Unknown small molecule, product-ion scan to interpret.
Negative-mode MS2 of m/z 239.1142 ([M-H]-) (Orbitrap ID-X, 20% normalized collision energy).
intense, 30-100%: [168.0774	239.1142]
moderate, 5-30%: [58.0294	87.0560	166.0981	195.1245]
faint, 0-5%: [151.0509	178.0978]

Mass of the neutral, [M-H]- basis: 239.1142 + 1.0073 = 240.1215 Da
Entry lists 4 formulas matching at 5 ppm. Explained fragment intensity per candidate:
C8H18F2N4S -2.3 ppm, 0%
C9H20O7 +2.4 ppm, 0%
C10H16N4O3 -3.2 ppm, 100%
C10H19ClF2N2 +4.1 ppm, 0%
Checked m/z 168.0774 again - fits C7H10N3O2- under C10H16N4O3, nothing fits under C9H20O7.
Looks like C10H16N4O3 is the answer: fragments fit, -3.2 ppm, RDBE 5.
Key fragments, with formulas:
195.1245 C9H15N4O-, loss of carbon dioxide (CO2)
168.0774 C7H10N3O2-, loss of C3H5NO
166.0981 C8H12N3O-, loss of C2H3NO2
87.0560 C3H7N2O-, loss of C7H8N2O2
58.0294 C2H4NO-, loss of C8H11N3O2
The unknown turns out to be Anserine; its formula is C10H16N4O3 and its SMILES is Cn1cncc1CC(NC(=O)CCN)C(=O)O.
The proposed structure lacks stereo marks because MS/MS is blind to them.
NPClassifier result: Amino acids and Peptides; Small peptides; Dipeptides
